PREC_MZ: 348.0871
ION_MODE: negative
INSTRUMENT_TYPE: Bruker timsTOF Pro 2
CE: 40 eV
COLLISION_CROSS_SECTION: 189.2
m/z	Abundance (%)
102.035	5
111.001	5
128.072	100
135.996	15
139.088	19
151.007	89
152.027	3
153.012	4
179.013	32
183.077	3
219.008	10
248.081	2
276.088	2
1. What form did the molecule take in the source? [M-H]-
2. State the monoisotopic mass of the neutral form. 349.0942
3. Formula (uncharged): C15H16ClN5O3
4. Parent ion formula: C15H15ClN5O3-
5. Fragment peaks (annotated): 219.008 C9H4ClN4O-, 179.013 C7H4ClN4-, 128.072 C6H10NO2-, 111.001 C6H4Cl-
6. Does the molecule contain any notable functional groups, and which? carboxylic acid, amide, benzene ring, piperidine, aryl chloride
7. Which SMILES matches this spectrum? O=C(O)C1CCCN(C(=O)Cn2nnc(-c3ccc(Cl)cc3)n2)C1
